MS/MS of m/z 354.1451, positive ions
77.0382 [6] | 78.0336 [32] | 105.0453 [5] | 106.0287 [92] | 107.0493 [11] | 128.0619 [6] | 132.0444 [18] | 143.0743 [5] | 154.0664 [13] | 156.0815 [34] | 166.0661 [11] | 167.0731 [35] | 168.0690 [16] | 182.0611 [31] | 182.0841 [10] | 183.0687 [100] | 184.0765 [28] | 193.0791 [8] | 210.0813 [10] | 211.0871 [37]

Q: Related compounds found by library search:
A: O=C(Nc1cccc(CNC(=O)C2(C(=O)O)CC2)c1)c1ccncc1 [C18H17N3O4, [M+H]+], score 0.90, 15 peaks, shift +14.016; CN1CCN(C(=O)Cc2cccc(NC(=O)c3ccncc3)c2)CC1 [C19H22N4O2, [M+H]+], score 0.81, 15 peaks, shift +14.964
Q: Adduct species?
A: [M+H]+
Q: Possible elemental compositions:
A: C9H23ClF3N7S (+0.6 ppm), C19H19N3O4 (+0.8 ppm), C20H15N7 (-3.0 ppm); 67 CHNOPSFCl formulas within 10 ppm
Q: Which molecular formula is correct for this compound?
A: C19H19N3O4
Q: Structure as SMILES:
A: O=C(Nc1cccc(CNC(=O)C2(C(=O)O)CCC2)c1)c1ccncc1
Q: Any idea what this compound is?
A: 1-({[3-(pyridine-4-amido)phenyl]methyl}carbamoyl)cyclobutane-1-carboxylic acid
Q: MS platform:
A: Bruker timsTOF Pro 2
Q: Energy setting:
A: 60 eV
Q: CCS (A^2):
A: 175.4
